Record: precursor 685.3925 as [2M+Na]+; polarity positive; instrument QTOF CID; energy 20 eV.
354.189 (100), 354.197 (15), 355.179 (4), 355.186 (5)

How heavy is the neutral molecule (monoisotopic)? 331.2008
Molecular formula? C17H25N5O2
